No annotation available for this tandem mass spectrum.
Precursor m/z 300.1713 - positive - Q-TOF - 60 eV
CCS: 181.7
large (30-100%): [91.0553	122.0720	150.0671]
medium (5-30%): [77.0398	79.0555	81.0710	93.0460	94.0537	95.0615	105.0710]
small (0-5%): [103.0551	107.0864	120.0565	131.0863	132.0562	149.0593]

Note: [M+H]+ assumed; M = 300.1713 - 1.0073 = 299.1640 Da.
Of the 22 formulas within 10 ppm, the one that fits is C17H21N3O2 (+2.2 ppm, RDBE 9).
Major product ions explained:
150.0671 C7H8N3O+, loss of C10H14O
122.0720 C6H8N3+, loss of C11H14O2
105.0710 C8H9+, loss of C9H13N3O2
95.0615 C5H7N2+, loss of C12H15NO2
91.0553 C7H7+, loss of C10H15N3O2
Compound: O=C1CN(C(=O)C2CC2C2CCCCC2)c2ccncc2N1; Formula: C17H21N3O2
